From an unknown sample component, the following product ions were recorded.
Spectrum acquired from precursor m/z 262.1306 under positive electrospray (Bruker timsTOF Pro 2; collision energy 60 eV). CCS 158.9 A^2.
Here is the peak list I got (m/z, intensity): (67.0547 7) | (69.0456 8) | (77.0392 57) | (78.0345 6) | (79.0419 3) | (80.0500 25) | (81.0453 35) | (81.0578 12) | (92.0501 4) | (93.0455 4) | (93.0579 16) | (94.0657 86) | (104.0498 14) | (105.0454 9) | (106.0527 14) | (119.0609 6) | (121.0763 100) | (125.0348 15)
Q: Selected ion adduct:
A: [M+H]+
Q: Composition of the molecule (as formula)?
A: C12H15N5O2
Q: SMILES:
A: Cn1cc(C(=O)NC2CCCc3cn[nH]c32)[nH]c1=O
Q: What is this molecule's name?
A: 1-methyl-2-oxo-N-(4,5,6,7-tetrahydro-1H-indazol-7-yl)-2,3-dihydro-1H-imidazole-4-carboxamide
